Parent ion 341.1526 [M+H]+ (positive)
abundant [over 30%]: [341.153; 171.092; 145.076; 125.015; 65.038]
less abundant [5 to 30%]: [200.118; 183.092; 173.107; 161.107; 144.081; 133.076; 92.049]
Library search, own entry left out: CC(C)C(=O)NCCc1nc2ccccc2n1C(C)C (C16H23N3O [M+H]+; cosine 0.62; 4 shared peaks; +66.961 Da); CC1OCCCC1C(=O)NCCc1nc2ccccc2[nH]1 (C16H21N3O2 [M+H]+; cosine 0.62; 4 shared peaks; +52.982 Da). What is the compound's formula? C19H21ClN4. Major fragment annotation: 171.092 C11H11N2+; 145.076 C9H9N2+; 125.015 C7H6Cl+; 92.049 C6H6N+; 65.038 C5H5+. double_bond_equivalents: 11. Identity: Liproxstatin-1. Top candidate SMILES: Clc1cccc(CN=C2Nc3ccccc3NC23CCNCC3)c1. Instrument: Orbitrap ID-X, MSn scans merged into one pseudo-MS2. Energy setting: merged NCE 20/40/45/60.
